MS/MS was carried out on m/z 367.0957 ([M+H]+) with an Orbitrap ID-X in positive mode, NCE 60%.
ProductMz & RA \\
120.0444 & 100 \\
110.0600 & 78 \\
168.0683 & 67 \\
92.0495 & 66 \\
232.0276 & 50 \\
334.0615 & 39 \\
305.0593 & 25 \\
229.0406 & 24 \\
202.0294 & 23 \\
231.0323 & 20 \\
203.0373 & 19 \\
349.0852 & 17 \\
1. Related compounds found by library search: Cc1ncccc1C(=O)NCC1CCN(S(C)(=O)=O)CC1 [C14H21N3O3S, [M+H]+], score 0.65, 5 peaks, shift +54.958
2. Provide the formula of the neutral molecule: C19H15ClN4O2
3. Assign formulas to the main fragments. 168.0683 C11H8N2+, 120.0444 C7H6NO+, 92.0495 C6H6N+
4. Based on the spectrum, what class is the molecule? Pyridoindoles
5. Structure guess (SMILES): COc1c(Cl)cc2c([nH]c3cnccc32)c1NC(=O)c1cccnc1C
